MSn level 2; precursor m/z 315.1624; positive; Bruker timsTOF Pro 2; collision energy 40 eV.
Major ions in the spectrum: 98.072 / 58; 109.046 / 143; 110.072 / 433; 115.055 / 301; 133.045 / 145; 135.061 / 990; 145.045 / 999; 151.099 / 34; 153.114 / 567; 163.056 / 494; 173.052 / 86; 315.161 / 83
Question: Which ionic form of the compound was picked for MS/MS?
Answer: [M+H]+
Question: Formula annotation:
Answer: C17H19FN4O
Question: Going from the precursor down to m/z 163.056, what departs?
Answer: C7H12N4
Question: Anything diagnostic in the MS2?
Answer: 109.046 = fluorobenzyl
Question: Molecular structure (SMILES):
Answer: CCc1nnc2n1CCN(C(=O)C1CC1c1cccc(F)c1)C2
